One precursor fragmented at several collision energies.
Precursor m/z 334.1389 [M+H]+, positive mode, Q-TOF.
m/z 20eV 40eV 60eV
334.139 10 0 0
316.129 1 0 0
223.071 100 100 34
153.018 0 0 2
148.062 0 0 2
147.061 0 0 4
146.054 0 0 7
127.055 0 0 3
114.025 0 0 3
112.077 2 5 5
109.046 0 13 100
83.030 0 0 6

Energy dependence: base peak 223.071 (C11H12FN2S+) at low CE -> 109.046 (C7H6F+) at high CE.
Q: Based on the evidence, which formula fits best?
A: C17H20FN3OS
Q: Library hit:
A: 3-amino-N-{5-[(2-fluorophenyl)methyl]-4-methyl-1,3-thiazol-2-yl}cyclopentane-1-carboxamide
Q: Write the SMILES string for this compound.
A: Cc1nc(NC(=O)C2CCC(N)C2)sc1Cc1ccccc1F
